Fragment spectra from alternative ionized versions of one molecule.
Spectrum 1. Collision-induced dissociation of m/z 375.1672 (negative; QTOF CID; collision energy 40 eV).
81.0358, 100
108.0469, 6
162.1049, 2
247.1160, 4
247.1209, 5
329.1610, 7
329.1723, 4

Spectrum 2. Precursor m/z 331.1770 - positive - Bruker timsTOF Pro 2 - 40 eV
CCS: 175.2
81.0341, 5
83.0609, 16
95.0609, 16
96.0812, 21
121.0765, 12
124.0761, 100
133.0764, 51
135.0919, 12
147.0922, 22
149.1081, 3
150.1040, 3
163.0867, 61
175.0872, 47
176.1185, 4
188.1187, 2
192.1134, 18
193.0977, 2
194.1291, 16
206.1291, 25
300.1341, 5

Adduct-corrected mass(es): 330.1690 from 375.1672 as [M+HCOO]-; 330.1697 from 331.1770 as [M+H]+.
{"formula": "C17H22N4O3", "fragments": "from the [M+H]+ precursor, 206.1291 C11H16N3O+, 175.0872 C10H11N2O+, 163.0867 C9H11N2O+, 133.0764 C8H9N2+, 124.0761 C7H10NO+", "smiles": "CN1C(=O)CCC(CNC(=O)Cc2ccco2)C1c1nccn1C"}
